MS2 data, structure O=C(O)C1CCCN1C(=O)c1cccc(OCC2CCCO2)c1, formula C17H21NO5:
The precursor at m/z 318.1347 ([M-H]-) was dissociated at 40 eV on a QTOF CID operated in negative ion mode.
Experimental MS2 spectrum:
92.0261 (14), 93.0335 (3), 121.0299 (5), 162.0553 (2), 177.0916 (18), 188.0711 (45), 190.0873 (100), 246.1135 (7)
Ion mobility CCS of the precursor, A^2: 175.1
